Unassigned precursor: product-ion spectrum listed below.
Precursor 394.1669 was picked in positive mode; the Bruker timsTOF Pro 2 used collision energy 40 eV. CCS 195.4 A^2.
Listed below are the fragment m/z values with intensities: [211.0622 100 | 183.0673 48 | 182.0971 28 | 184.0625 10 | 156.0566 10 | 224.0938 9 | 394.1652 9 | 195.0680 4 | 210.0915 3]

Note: [M+H]+ assumed; M = 394.1669 - 1.0073 = 393.1596 Da.
10 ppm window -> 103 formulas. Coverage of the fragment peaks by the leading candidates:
C16H21ClFN9 +1.0 ppm, 100%
C21H20FN5O2 -1.2 ppm, 100%
C24H19N5O +1.7 ppm, 100%
C20H24FNO6 +2.2 ppm, 100%
Equal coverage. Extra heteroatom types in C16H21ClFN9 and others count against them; C24H19N5O stands (+1.7 ppm, RDBE 18).
Major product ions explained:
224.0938 C12H10N5+, loss of C12H10O
211.0622 C11H7N4O+, loss of C13H13N
183.0673 C10H7N4+, loss of C14H13NO
182.0971 C13H12N+, loss of C11H8N4O
156.0566 C9H6N3+, loss of C15H14N2O
Annotated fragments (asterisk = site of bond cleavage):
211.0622 *C(=O)c1cccc(-n2ncc(C#N)c2N)c1
183.0673 *c1cccc(-n2ncc(C#N)c2N)c1
182.0971 *N(C)c1ccc(-c2ccccc2)cc1
156.0566 *c1cccc(-n2ncc(*)c2N)c1
Best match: CN(C(=O)c1cccc(-n2ncc(C#N)c2N)c1)c1ccc(-c2ccccc2)cc1 [C24H19N5O]
